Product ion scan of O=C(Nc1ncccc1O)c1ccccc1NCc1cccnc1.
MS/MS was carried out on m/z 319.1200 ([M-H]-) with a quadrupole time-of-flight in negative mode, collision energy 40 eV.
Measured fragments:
78.0355,5%;109.0409,100%;135.0199,10%;193.0775,21%
CCS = 174.6
